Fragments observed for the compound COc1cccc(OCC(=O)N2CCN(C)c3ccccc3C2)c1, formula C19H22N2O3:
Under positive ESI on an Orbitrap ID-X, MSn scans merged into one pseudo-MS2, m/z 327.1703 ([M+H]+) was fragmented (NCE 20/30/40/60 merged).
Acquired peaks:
mass_to_charge:85.0520 y:42 label:C4H7NO+; mass_to_charge:130.0650 y:25 label:C9H8N+; mass_to_charge:131.0728 y:39 label:C9H9N+; mass_to_charge:132.0806 y:24 label:C9H10N+; mass_to_charge:137.0596 y:21 label:C8H9O2+; mass_to_charge:146.0963 y:100 label:C10H12N+; mass_to_charge:208.0969 y:86 label:C11H14NO3+; mass_to_charge:327.1704 y:44 label:C19H23N2O3+
